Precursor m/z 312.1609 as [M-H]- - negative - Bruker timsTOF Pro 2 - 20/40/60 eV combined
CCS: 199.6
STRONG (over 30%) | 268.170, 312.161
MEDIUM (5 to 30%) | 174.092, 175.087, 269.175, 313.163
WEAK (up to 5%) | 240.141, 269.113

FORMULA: C19H23NO3
FRAGMENTS: 268.170 C18H22NO-, 240.141 C16H18NO-, 174.092 C11H12NO-
SMILES: O=C(O)C1CN(C(=O)c2ccc(C3CCC3)cc2)CC1C1CC1
